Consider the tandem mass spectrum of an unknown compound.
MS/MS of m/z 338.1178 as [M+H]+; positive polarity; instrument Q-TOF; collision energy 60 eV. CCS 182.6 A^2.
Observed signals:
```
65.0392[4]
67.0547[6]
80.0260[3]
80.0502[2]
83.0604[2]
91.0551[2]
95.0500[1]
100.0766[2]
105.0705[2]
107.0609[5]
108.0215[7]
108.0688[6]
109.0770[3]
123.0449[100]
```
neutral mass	337.1096
formula	C15H19N3O4S
rdbe	8
groups	amide; furan; pyrazole
smiles	CCc1ccc(C(=O)N2CCS(=O)(=O)CC2c2cnn(C)c2)o1
